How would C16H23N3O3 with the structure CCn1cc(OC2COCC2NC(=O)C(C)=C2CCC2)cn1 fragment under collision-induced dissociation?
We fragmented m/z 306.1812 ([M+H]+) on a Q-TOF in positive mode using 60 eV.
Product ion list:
66.0471	2	C5H6+
77.0391	37	C6H5+
79.0549	100	C6H7+
81.0705	46	C6H9+
85.0402	3	C3H5N2O+
109.0652	4	C7H9O+
113.0717	2	C5H9N2O+
150.0915	10	C9H12NO+
178.1234	3	C11H16NO+
CCS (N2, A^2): 172.7
